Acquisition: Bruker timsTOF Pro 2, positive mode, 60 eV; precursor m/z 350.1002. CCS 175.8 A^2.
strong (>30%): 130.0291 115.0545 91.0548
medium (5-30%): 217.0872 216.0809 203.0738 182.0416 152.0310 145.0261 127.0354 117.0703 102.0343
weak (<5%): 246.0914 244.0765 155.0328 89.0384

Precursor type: [M+H]+
Deduce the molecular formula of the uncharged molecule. C18H14F3NO3
Formula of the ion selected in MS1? C18H15F3NO3+
Structure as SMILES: O=C(O)c1ccc2c(c1)CN(C(=O)c1ccccc1C(F)(F)F)CC2
